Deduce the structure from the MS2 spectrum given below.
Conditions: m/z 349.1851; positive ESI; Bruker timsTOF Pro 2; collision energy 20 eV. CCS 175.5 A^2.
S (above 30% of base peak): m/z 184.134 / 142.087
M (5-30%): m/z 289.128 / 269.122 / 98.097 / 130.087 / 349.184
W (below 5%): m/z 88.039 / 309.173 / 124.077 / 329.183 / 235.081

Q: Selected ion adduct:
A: [M+H]+
Q: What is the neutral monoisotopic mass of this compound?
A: 348.1773
Q: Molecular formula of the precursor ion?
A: C15H24F3N4O2+
Q: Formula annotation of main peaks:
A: 309.173 C15H22FN4O2+, 289.128 C12H16F3N4O+, 184.134 C10H18NO2+, 142.087 C7H12NO2+, 98.097 C6H12N+
Q: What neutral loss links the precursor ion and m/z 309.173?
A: F2H2
Q: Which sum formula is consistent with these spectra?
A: C15H23F3N4O2
Q: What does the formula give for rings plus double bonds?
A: 5
Q: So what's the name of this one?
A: N-[1-methyl-3-(trifluoromethyl)-1H-pyrazol-4-yl]-4-propoxyazepane-1-carboxamide
Q: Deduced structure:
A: CCCOC1CCCN(C(=O)Nc2cn(C)nc2C(F)(F)F)CC1
